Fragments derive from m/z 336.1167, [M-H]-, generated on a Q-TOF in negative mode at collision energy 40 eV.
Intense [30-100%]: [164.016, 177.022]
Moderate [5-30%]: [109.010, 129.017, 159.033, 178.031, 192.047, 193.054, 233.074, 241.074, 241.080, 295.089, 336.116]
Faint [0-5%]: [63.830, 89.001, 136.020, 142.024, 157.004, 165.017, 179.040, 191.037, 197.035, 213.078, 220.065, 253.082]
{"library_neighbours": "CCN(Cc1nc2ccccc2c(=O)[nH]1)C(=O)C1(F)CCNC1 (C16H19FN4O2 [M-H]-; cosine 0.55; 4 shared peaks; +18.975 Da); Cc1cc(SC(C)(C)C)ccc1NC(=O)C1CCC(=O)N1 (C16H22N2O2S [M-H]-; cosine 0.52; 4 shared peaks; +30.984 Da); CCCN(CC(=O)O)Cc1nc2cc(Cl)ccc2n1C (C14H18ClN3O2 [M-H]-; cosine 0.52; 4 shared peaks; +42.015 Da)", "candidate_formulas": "C16H17F2N3O3 (+0.5 ppm), C12H24N3O4PS (+4.3 ppm), C16H20ClF4N (+5.7 ppm), C12H13F2N9O (+8.5 ppm); 60 CHNOPSFCl formulas within 10 ppm", "formula": "C16H17F2N3O3", "precursor_ion": "C16H16F2N3O3-", "groups": "amide; phenol; tertiary amine; benzene ring; piperazine; aryl fluoride", "smiles": "Cc1cc(CN2CCN(C(=O)c3c(F)ccc(O)c3F)CC2)on1"}
